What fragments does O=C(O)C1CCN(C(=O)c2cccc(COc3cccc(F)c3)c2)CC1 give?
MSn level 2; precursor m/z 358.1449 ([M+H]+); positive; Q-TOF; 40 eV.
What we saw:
89.0393,5
90.0469,28 C7H6+
91.0544,14 C7H7+
118.0420,100
119.0498,41
201.0716,2 C13H10FO+
229.0668,82 C14H10FO2+
247.1209,3
Collision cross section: 183.1
